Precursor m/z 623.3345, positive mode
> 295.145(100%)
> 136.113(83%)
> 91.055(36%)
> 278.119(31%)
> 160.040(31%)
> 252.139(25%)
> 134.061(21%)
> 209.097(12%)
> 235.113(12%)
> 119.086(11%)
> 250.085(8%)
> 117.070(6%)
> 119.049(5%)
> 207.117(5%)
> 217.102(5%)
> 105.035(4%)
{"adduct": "[2M+H]+", "formula": "C18H21N3O2", "smiles": "NC(=O)c1cccc(CNC(=O)NCCCc2ccccc2)c1", "instrument": "Bruker timsTOF Pro 2", "collision_energy": "60 eV", "ccs": "235.9"}
